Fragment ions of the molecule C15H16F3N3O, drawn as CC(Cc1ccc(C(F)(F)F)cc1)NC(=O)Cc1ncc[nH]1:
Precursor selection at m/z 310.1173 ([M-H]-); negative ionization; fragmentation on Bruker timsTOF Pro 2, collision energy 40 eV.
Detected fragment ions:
124.0513 ... 100 [C5H6N3O-]
159.0431 ... 81 [C8H6F3-]
81.0463 ... 26 [C4H5N2-]
106.0418 ... 10
150.0664 ... 6 [C7H8N3O-]
107.0252 ... 2 [C5H3N2O-]
